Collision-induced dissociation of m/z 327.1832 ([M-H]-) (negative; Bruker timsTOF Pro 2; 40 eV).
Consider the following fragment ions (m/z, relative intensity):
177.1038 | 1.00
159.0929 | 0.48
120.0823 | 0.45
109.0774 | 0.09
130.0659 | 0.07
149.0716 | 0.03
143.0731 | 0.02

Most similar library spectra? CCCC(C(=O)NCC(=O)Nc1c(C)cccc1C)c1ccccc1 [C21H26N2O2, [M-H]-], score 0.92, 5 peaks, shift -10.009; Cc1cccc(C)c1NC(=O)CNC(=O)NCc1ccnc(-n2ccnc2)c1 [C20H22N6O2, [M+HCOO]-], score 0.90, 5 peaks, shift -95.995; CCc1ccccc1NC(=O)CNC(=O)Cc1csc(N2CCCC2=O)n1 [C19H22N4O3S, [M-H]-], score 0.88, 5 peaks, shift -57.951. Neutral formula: C18H24N4O2. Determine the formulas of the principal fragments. 177.1038 C10H13N2O-, 159.0929 C10H11N2-, 130.0659 C9H8N-, 120.0823 C8H10N-, 109.0774 C6H9N2-. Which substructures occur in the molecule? amide; benzene ring; imidazole. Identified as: N-{[(2,6-dimethylphenyl)carbamoyl]methyl}-2-[2-(propan-2-yl)-1H-imidazol-1-yl]acetamide. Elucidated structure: Cc1cccc(C)c1NC(=O)CNC(=O)Cn1ccnc1C(C)C.
